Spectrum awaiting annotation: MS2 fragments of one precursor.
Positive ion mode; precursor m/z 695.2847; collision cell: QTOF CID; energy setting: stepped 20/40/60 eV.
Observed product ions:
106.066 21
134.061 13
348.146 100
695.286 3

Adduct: [2M+H]+
Formula: C19H17N5O2
Smiles: Cc1ccc(-c2nc(-c3cccc(-n4c(C)c[nH]c4=O)c3)no2)nc1C
